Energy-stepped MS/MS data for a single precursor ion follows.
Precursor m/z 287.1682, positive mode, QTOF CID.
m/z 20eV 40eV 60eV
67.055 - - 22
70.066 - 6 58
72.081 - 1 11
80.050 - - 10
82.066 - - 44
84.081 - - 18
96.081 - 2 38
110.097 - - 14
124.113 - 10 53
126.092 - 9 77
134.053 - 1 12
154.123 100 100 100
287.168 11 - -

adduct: [M+H]+
fragments: 154.123 C9H16NO+; 134.053 C4H6F2N3+; 126.092 C7H12NO+; 124.113 C8H14N+; 110.097 C7H12N+; 96.081 C6H10N+; 84.081 C5H10N+; 82.066 C5H8N+
formula: C13H20F2N4O
smiles: CC1CN(Cc2ncnn2CC(F)F)CC2(CCC2)O1
